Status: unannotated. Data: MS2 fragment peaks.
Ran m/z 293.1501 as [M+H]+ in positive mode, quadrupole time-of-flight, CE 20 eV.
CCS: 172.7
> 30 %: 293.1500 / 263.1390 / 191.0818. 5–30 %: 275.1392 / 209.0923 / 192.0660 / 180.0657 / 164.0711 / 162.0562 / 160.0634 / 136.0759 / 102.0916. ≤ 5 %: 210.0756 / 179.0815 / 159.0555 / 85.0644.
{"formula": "C15H20N2O4", "smiles": "n1c(COc2ccc(CO)cc2OC)noc1C(C)(C)C"}
